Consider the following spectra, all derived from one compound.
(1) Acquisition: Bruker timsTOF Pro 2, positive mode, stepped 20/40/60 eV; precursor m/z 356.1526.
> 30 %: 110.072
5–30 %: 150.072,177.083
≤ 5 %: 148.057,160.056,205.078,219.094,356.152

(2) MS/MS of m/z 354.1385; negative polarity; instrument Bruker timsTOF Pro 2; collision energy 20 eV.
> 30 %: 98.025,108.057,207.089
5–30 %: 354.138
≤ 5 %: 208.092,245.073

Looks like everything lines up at 355.1453 from 356.1526 as [M+H]+; 355.1458 from 354.1385 as [M-H]- neutral.
FORMULA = C18H18FN5O2
FRAGMENTS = from the [M-H]- precursor, 207.089 C9H11N4O2-; 108.057 C5H6N3-; 98.025 C4H4NO2-
SMILES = CC(=O)NC(Cc1c[nH]c2cc(F)ccc12)C(=O)N1CCn2nccc21
